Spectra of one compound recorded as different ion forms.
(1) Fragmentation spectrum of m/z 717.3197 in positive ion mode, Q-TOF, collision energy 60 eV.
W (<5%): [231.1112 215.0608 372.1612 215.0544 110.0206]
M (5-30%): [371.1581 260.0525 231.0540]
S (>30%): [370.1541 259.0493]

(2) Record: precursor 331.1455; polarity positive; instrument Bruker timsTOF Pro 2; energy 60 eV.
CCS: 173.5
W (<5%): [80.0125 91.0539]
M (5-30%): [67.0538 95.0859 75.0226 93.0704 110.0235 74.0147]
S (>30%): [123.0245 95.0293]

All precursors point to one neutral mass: 347.1652 from 717.3197 as [2M+Na]+; 347.1648 from 331.1455 as [M+H-NH3]+.
Formula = C18H22FN3O3
Fragments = from the [2M+Na]+ precursor, 370.1541 C18H22FN3NaO3+, 259.0493 C11H9FN2NaO3+, 231.0540 C10H9FN2NaO2+
Smiles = NC(=O)CC(NC(=O)c1ccccc1F)C(=O)N1CCCC2(CC2)C1
Name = 4-{5-azaspiro[2.5]octan-5-yl}-3-[(2-fluorophenyl)formamido]-4-oxobutanamide
